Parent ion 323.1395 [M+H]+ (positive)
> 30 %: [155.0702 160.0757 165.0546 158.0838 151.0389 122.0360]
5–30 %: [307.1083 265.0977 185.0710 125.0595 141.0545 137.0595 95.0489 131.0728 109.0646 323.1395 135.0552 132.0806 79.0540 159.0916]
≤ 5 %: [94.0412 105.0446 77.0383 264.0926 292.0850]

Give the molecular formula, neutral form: C19H18N2O3
In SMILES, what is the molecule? COc1cc(OC)cc(C(=O)Nc2cccc3nc(C)ccc23)c1
Instrument: Orbitrap ID-X
Which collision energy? NCE 60%
